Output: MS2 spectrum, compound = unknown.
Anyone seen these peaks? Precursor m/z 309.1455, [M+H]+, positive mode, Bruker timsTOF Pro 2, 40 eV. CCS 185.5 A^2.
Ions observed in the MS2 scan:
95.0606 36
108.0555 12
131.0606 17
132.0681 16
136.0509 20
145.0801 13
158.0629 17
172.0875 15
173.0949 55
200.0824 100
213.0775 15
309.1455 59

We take [M+H]+, so the intact neutral weighs 309.1455 - 1.0073 = 308.1382 Da.
Within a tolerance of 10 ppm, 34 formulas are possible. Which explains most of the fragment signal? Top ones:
C16H16N6O -1.1 ppm, 91%
C8H18ClFN10 -2.0 ppm, 85%
C13H17FN6O2 -4.8 ppm, 86%
C14H21N4O2P -6.5 ppm, 86%
C9H21N6O4P +6.6 ppm, 79%
Fragment-based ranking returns C16H16N6O; error = -1.1 ppm, RDBE = 12.
Fragment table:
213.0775 C11H9N4O+, loss of C5H8N2
200.0824 C11H10N3O+, loss of C5H7N3
172.0875 C10H10N3+, loss of C6H7N3O
136.0509 C6H6N3O+, loss of C10H11N3
95.0606 C5H7N2+, loss of C11H10N4O
Likely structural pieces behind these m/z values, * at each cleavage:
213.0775 *c1ccc(C(=O)Nc2ccc(N)nc2)cn1
200.0824 *C(=O)c1ccc(-n2nc(C)cc2C)nc1
172.0875 *c1ccc(-n2nc(C)cc2C)nc1
136.0509 *C(=O)Nc1ccc(N)nc1
Verdict: Cc1cc(C)n(-c2ccc(C(=O)Nc3ccc(N)nc3)cn2)n1 (formula C16H16N6O).
